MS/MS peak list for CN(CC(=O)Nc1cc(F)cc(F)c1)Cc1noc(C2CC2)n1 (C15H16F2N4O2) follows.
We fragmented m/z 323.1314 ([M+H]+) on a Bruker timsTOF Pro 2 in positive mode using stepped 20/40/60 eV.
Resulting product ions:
323.1308 : 3
213.0841 : 100
166.0982 : 12
142.0468 : 98
122.0407 : 2
115.0353 : 9
114.0279 : 12
113.0198 : 3
95.0293 : 5
69.0336 : 2
